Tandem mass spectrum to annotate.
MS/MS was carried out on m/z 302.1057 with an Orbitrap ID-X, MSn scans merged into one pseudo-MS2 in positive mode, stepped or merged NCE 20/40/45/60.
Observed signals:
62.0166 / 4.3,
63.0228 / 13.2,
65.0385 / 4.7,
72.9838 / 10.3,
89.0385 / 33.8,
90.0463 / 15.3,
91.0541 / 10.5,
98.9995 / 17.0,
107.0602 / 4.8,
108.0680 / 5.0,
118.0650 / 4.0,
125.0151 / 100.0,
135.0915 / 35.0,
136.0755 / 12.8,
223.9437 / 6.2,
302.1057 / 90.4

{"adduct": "[M+H]+", "formula": "C16H16ClN3O", "groups": "amide; benzene ring; aryl chloride", "smiles": "N(Cc1ccccc1Cl)C(=O)c1cc2c(nn1)CCCC2"}
